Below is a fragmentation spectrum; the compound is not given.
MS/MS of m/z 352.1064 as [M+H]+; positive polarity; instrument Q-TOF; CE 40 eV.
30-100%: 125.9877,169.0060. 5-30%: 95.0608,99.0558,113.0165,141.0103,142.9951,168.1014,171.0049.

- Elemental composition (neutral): C16H18ClN3O4
- Connectivity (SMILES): COc1cc(C(=O)NC2COCC2Oc2cnn(C)c2)ccc1Cl
